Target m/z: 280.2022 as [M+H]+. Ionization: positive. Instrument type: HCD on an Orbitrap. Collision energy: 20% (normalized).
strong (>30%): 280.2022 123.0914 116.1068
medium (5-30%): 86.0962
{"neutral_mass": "279.1947", "candidate_formulas": "C15H25N3O2 (+0.9 ppm), C12H26FN3O3 (-3.2 ppm), C10H26ClN7 (+3.9 ppm); 4 CHNOPSFCl formulas within 5 ppm", "formula": "C15H25N3O2", "fragments": "123.0914 C7H11N2+, 116.1068 C6H14NO+, 86.0962 C5H12N+", "rdbe": "5", "smiles": "CCC1CN(C(=O)CC(C)c2c(C)n[nH]c2C)CC1O"}
